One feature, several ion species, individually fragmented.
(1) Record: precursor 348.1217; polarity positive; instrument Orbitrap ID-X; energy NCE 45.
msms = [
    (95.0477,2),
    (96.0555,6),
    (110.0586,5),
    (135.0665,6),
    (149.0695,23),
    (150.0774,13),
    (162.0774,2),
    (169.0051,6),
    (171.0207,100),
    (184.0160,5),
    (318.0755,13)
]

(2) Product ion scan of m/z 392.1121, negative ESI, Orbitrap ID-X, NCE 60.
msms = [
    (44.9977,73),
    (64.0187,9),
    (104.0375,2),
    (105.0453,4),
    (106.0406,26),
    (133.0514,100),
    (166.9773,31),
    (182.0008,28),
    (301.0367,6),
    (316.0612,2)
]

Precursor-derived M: 347.1144 from 348.1217 as [M+H]+, 347.1139 from 392.1121 as [M+HCOO]-.
Which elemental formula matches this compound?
C16H18ClN5O2
Q: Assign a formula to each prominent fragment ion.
from the [M+HCOO]- precursor, 182.0008 C8H5ClNO2-; 133.0514 C6H5N4-
Any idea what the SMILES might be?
c1(OC)cc(CNc2ccc3nc(C)nn3n2)cc(Cl)c1OCC
